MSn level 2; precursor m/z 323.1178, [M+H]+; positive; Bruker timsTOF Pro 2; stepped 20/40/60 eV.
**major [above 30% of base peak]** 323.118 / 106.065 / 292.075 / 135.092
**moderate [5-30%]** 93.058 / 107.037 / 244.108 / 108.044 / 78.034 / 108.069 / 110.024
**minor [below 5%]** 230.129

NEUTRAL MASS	322.1100
FORMULA	C14H18N4O3S
PRECURSOR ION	C14H19N4O3S+
NEUTRAL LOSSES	CH5N (methylamine) to 292.075
SMILES	CNS(=O)(=O)c1cc(C(=O)NCCc2cccnc2)n(C)c1
